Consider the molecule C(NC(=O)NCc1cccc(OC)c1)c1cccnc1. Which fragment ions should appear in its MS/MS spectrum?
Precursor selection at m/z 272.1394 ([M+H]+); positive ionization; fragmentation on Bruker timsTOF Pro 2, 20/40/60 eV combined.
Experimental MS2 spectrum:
135.0561 / 100 | 272.1400 / 66 | 93.0579 / 50 | 121.0655 / 18 | 92.0503 / 15 | 109.0768 / 11 | 91.0549 / 6 | 80.0498 / 5 | 107.0611 / 3
CCS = 157.3
